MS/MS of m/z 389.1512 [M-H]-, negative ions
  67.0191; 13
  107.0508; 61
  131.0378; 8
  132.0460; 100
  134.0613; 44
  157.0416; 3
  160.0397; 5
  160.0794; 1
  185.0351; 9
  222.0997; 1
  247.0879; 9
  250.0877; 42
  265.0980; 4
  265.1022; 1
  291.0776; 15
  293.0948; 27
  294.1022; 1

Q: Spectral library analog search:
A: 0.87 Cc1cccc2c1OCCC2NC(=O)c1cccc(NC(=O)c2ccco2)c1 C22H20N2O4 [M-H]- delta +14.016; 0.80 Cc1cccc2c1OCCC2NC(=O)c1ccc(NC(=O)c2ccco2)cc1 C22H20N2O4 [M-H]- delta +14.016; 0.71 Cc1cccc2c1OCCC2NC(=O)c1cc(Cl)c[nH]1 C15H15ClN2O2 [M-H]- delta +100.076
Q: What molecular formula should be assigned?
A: C23H22N2O4
Q: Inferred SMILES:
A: c1ccc(C)c2c1C(NC(=O)c1ccc(C)c(NC(=O)c3ccco3)c1)CCO2
Q: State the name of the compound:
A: N-(2-methyl-5-{[(4S)-8-methyl-3,4-dihydro-2H-1-benzopyran-4-yl]carbamoyl}phenyl)furan-2-carboxamide
Q: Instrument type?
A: Bruker timsTOF Pro 2
Q: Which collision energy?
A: 60 eV
Q: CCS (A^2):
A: 204.5
